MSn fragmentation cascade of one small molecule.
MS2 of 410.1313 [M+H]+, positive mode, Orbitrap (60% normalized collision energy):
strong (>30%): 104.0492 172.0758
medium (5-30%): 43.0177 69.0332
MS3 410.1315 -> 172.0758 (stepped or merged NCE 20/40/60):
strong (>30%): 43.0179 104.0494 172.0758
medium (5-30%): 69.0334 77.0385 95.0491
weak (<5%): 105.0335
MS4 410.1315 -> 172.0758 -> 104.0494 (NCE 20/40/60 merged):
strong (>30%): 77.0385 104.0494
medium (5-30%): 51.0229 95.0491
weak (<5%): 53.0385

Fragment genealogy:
C22H18F2N3O3+ -(C11H8F2N2O2)-> C11H10NO+
Suggest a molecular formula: C22H17F2N3O3
SMILES: Cc1oc(-c2ccccc2)nc1Cn1c(=O)n(C2CC2)c(=O)c2cc(F)c(F)cc21
